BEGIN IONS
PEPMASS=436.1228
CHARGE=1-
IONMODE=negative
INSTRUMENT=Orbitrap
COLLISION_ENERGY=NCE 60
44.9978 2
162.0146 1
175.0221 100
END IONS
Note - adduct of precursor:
[M-H]-
Molecular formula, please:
C24H23NO5S
Substructures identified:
carboxylic acid; methoxy; benzene ring; thiophene
SMILES:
s1ccc2c(OCCc3nc(-c4ccccc4)oc3C)ccc(CC(OC)C(=O)O)c12
Which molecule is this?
Aleglitazar
